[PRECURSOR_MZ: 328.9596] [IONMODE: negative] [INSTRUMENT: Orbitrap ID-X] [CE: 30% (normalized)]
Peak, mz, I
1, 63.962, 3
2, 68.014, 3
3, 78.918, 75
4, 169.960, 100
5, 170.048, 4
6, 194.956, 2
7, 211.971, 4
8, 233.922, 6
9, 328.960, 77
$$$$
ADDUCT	[M-H]-
FORMULA	C11H11BrN2O3S
DIAGNOSTIC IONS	78.918 = bromide
GROUPS	aniline nitrogen, sulfonamide, benzene ring, aryl bromide
SMILES	Cc1noc(C)c1S(=O)(=O)Nc1ccc(Br)cc1
